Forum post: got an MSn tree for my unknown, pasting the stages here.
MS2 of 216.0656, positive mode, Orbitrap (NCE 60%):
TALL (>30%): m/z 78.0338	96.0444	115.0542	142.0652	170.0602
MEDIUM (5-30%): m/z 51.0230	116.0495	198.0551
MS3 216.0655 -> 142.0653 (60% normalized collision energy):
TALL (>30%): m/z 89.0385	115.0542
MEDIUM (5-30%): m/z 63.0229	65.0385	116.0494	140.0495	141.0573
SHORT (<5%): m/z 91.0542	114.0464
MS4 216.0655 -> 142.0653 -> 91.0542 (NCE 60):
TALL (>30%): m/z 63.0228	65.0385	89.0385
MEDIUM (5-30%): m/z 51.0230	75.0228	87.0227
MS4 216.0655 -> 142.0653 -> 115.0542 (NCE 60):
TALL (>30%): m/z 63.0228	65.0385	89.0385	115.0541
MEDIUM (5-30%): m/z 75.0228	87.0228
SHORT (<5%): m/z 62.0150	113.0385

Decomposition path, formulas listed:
C12H10NO3+ -(C2H2O3)-> C10H8N+ -(C3HN)-> C7H7+
C12H10NO3+ -(C2H2O3)-> C10H8N+ -(CHN)-> C9H7+
adduct: [M+H]+
formula: C12H9NO3
name: 2-(pyridin-2-yloxy)benzoic acid
smiles: O=C(O)c1ccccc1Oc1ccccn1
